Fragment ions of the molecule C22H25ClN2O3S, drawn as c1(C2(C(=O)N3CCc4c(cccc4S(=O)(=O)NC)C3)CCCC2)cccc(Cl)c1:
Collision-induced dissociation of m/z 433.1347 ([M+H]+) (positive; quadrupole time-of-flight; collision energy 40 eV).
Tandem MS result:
strong (>30%): 125.0158 [C7H6Cl+] 179.0636 [C9H11N2S+]
medium (5-30%): 206.0975 [C15H12N+] 227.0628 227.0857 244.0892 [C15H15ClN+] 245.1332 274.1601 [C20H20N+] 281.1097 310.1364 [C20H21ClN+] 338.1321 [C21H21ClNO+] 433.1357 [C22H26ClN2O3S+]
CCS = 197.4
